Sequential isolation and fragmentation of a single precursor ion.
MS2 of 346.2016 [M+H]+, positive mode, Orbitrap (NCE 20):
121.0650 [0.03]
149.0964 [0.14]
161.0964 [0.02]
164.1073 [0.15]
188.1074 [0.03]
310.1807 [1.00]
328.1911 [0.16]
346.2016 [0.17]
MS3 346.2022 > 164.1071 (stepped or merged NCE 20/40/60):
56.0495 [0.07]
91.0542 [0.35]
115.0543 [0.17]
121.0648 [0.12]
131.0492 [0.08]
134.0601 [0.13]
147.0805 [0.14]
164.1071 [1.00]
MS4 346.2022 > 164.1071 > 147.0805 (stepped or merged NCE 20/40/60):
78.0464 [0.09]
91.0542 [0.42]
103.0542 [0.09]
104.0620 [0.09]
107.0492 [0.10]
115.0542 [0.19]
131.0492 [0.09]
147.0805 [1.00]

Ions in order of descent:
C20H28NO4+ -(C10H14O3)-> C10H14NO+ -(H3N)-> C10H11O+
{"formula": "C20H27NO4", "name": "2-{[2-hydroxy-2-(4-methoxyphenyl)-1-methylethyl]amino}-1-(4-methoxyphenyl)-1-propanol", "smiles": "COc1ccc(C(O)C(C)NC(C)C(O)c2ccc(OC)cc2)cc1"}
